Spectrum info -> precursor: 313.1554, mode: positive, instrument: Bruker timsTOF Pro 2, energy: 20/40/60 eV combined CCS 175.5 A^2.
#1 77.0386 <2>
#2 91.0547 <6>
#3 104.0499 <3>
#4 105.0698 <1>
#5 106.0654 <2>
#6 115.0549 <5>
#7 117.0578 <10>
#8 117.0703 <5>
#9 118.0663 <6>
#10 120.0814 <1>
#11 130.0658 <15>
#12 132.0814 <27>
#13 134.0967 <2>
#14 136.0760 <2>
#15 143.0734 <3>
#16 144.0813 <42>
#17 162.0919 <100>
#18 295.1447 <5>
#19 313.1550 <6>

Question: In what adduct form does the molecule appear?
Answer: [M+H]+
Question: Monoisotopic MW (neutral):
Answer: 312.1474
Question: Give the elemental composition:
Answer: C18H20N2O3
Question: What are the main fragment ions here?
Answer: 162.0919 C10H12NO+, 144.0813 C10H10N+, 132.0814 C9H10N+, 130.0658 C9H8N+, 117.0578 C8H7N+
Question: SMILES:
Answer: COc1cccc(NC(=O)CN2CC(O)Cc3ccccc32)c1
